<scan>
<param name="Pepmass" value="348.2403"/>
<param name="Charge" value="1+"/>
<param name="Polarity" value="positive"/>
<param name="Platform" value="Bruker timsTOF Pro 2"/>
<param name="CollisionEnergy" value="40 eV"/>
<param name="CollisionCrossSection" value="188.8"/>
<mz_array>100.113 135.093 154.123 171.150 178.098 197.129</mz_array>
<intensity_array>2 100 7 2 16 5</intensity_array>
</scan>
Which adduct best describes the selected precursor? [M+H]+
Suggest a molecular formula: C18H29N5O2
2D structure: O=C(NCCC(=O)N1CCCCCC1)NCc1cn2c(n1)CCCC2
